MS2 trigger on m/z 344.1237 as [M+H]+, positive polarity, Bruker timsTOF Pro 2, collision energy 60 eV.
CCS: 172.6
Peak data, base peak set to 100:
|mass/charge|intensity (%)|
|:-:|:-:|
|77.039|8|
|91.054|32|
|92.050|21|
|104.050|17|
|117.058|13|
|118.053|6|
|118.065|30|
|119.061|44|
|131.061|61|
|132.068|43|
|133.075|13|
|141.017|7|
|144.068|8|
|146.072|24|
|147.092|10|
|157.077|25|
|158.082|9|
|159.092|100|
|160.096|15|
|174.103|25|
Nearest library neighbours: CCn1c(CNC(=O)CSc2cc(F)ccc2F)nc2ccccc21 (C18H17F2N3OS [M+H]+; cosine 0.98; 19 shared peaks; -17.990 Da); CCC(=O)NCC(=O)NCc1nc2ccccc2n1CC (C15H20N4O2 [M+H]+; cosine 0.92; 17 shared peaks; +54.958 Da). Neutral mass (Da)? 343.1155. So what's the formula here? C18H18FN3OS. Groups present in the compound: amide; thioether; benzene ring; imidazole; aryl fluoride. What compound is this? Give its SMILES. CCn1c(CNC(=O)CSc2ccc(F)cc2)nc2ccccc21.
